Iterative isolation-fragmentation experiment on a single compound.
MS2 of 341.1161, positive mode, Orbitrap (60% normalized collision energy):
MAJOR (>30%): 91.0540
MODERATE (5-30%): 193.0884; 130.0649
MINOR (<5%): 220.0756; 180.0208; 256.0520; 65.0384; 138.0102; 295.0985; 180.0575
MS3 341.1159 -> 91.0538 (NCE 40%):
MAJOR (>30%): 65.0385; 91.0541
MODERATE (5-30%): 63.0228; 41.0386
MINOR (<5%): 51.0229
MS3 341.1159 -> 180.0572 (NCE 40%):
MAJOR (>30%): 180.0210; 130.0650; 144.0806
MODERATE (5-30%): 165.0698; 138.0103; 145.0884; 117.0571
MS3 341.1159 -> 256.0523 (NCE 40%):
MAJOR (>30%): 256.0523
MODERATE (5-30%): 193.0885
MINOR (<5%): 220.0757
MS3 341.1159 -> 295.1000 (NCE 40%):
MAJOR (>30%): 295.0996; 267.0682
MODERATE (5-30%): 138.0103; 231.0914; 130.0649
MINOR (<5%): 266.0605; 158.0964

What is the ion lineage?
C18H18ClN4O+ -(C11H11ClN4O)-> C7H7+
C18H18ClN4O+ -(H2N2O)-> C18H16ClN2+
1. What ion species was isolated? [M+H]+
2. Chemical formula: C18H17ClN4O
3. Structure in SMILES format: CCN(Cc1ccccc1)C(=O)c1cn(-c2ccccc2Cl)nn1
